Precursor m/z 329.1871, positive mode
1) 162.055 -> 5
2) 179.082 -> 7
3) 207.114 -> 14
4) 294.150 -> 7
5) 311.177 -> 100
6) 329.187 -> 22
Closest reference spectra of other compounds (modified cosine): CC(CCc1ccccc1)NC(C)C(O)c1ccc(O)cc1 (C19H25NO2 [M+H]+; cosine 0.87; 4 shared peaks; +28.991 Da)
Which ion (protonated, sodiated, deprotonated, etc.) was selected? [M+H]+
Formula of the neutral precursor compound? C19H24N2O3
Proposed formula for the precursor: C19H25N2O3+
Top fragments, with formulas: 311.177 C19H23N2O2+; 294.150 C19H20NO2+; 207.114 C11H15N2O2+; 179.082 C9H11N2O2+; 162.055 C9H8NO2+
Losses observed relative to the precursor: H2O (water) to 311.177
What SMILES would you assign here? CC(CCc1ccccc1)NCC(O)c1ccc(O)c(C(N)=O)c1
State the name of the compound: labetalol
Instrument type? Orbitrap ID-X
Which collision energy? NCE 15%
